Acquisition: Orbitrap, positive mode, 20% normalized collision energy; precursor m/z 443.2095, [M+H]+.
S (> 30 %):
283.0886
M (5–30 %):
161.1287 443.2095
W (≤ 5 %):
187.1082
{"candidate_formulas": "C13H31ClF4N8S (+1.2 ppm), C23H27FN4O4 (+1.3 ppm), C18H31ClN8OS (-1.8 ppm); 77 CHNOPSFCl formulas within 5 ppm", "formula": "C23H27FN4O4", "precursor_ion": "C23H28FN4O4+", "rdbe": "12", "smiles": "Cc1[nH]c(C=C2C(=O)Nc3ccc(F)cc32)c(C)c1C(=O)NCC(O)CN1CCOCC1"}
